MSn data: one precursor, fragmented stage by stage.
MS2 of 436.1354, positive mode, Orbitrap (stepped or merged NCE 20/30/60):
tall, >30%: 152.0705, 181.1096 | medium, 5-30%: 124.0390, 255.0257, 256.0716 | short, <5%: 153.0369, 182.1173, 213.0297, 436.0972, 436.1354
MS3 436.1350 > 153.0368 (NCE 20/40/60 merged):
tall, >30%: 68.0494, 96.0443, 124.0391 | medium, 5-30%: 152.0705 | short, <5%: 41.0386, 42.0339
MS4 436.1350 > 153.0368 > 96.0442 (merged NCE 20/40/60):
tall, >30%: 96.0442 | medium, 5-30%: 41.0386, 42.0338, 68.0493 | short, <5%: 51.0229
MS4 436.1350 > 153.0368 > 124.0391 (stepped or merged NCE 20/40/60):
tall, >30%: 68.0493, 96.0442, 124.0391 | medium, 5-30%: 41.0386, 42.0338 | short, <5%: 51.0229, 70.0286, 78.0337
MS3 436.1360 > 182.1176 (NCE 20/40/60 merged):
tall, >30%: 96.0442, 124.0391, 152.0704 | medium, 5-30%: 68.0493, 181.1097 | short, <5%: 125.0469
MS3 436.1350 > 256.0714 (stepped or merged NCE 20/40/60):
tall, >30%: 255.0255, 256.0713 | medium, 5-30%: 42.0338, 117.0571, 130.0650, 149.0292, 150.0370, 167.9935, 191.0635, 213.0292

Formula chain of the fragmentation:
C20H26N3O4S2+ -(C10H10N2O2S2)-> C10H16NO2+
Adduct: [M+H]+
Formula: C20H25N3O4S2
Smiles: CCOc1ccc(OCC)c(NS(=O)(=O)c2c(C)sc(C)c2-c2cc(C)[nH]n2)c1
